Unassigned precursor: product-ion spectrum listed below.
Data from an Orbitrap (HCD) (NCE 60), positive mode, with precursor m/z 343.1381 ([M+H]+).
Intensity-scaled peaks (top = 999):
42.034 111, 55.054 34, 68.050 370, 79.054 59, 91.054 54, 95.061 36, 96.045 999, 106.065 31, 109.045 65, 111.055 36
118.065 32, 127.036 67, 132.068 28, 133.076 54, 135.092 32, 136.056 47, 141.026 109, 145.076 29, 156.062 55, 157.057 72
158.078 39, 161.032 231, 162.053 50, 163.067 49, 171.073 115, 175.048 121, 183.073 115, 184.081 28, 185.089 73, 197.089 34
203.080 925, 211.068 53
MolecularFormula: C15H17F3N4O2. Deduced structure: Cc1cc(CNC(=O)Cn2nc(C(F)(F)F)c3c2CCCC3)on1. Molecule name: N-[(3-methyl-1,2-oxazol-5-yl)methyl]-2-[3-(trifluoromethyl)-4,5,6,7-tetrahydro-1H-indazol-1-yl]acetamide.
